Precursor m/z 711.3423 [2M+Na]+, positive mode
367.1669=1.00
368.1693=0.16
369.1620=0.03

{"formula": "C16H28N2O4S", "instrument": "Bruker timsTOF Pro 2", "collision_energy": "40 eV", "ccs": "261.1"}
